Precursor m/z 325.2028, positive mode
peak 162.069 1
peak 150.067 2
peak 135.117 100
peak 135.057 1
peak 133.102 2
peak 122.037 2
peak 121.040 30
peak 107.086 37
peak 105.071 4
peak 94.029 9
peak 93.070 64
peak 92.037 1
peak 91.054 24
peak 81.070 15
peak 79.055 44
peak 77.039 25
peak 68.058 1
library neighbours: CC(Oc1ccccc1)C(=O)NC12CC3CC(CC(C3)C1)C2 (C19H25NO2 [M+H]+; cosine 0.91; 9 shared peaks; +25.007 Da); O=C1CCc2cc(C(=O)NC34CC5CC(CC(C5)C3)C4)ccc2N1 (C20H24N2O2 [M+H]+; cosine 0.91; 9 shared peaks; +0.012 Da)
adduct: [M+H]+
neutral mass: 324.1950
formula: C19H24N4O
fragments: 135.117 C10H15+, 93.070 C7H9+, 79.055 C6H7+
groups: amide, nitrile, pyrimidine
smiles: Cc1ncncc1C(=O)N(CCC#N)C12CC3CC(CC(C3)C1)C2
instrument: Bruker timsTOF Pro 2
collision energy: 60 eV
ccs: 179.6
